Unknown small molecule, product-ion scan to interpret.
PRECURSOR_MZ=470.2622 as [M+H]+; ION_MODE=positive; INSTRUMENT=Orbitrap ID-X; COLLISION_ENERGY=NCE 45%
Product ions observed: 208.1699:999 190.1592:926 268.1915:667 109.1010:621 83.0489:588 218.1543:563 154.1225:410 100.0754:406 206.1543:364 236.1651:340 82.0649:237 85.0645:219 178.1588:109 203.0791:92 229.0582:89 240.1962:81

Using [M+H]+, the arithmetic 470.2622 - 1.0073 gives 469.2549 Da for M.
Even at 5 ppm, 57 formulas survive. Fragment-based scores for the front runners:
C22H31N9O3 -0.1 ppm, 100%
C24H34F3N3O3 -0.6 ppm, 100%
C22H39N5O2S2 +0.9 ppm, 100%
C25H38F2NO3P -1.7 ppm, 100%
C21H35N5O7 +2.7 ppm, 100%
Fragments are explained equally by C24H34F3N3O3 and C22H31N9O3; identified formula C24H34F3N3O3 (-0.6 ppm, RDBE 8).
The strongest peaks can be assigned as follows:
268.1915 C15H26NO3+, loss of C9H9F3N2
208.1699 C13H22NO+, loss of C11H13F3N2O2
190.1592 C13H20N+, loss of C11H15F3N2O3
109.1010 C8H13+, loss of C16H22F3N3O3
83.0489 C5H7O+, loss of C19H28F3N3O2
Suggested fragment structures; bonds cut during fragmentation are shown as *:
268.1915 *C(=O)C1(C(C)C)CCC(NC2CCOCC2OC)C1
208.1699 *C1COCCC1NC1CCC(*)(C(C)C)C1
109.1010 *C1CCC(*)(C(C)C)C1
83.0489 *C1CCOCC1*
Structure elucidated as COC1COCCC1NC1CCC(C(=O)N2CCc3ncc(C(F)(F)F)cc3C2)(C(C)C)C1; its formula is C24H34F3N3O3.
Chemical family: Carboxylic acids and derivatives / Amino acids, peptides, and analogues
